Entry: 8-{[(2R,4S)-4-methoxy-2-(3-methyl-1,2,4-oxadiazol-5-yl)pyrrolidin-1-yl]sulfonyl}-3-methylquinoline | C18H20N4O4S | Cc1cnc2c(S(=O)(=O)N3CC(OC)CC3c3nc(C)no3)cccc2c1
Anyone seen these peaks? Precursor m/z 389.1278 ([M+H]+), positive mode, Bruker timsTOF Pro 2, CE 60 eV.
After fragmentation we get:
- >30%: 115.055	142.066 [C10H8N+]	162.038 [C9H8NS+]	190.033 [C10H8NOS+]
- 5-30%: 94.029 [C5H4NO+]	118.066
- <5%: 130.065 [C9H8N+]	140.050 [C10H6N+]
